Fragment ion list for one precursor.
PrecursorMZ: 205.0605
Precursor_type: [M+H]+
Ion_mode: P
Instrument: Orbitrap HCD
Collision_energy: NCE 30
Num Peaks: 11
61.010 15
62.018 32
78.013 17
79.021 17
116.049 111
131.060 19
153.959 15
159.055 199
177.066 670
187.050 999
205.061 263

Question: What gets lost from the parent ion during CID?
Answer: H2O (water) to 187.050, CO (carbon monoxide) to 177.066, CH2O2 (formic acid (or H2O + CO)) to 159.055
Question: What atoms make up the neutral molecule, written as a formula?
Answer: C10H8N2O3
Question: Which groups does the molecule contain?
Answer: carboxylic acid, benzene ring, imidazole
Question: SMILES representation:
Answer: O=C(O)c1cccc(-n2cc[nH]c2=O)c1
